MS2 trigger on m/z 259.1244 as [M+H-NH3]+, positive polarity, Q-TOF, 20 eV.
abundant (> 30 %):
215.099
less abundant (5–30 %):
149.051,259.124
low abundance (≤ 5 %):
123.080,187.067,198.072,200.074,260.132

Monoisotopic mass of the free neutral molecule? 275.1434
Formula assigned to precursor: C15H16FN2O+
Fragment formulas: 215.099 C13H12FN2+, 149.051 C8H6FN2+
Fragment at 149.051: C8H6FN2+
If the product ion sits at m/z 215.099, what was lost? C2H4O
Provide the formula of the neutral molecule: C15H18FN3O
How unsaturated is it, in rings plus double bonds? 8
Detected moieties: amide, aniline nitrogen, nitrile, benzene ring, aryl fluoride
Proposed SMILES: N#Cc1c(F)cccc1N1CCCC(CC(N)=O)CC1
Exam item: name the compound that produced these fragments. 2-[1-(2-cyano-3-fluorophenyl)azepan-4-yl]acetamide
